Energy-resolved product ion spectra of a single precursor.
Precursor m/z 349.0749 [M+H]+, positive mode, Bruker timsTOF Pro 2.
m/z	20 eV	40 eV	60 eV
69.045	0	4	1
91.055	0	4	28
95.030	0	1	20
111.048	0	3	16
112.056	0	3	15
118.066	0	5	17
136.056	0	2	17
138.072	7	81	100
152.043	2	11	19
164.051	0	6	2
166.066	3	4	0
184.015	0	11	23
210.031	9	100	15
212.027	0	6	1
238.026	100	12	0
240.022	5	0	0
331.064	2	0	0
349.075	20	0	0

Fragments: 238.026 C7H7F3N3OS+; 210.031 C6H7F3N3S+; 184.015 C4H5F3N3S+; 152.043 C4H5F3N3+; 112.056 C6H7FN+
Formula: C13H12F4N4OS
Smiles: FC(F)(F)Cn1cnnc1SC(C)C(=O)Nc1cccc(F)c1
